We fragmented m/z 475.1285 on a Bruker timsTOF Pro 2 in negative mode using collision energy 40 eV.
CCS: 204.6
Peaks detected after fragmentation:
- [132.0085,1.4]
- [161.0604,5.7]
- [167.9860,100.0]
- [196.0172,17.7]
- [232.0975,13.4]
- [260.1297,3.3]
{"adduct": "[M+HCOO]-", "formula": "C22H23ClN2O5", "smiles": "CCOc1cc2c(cc1CNC(=O)CCn1c(=O)oc3cc(Cl)ccc31)OC(C)C2"}
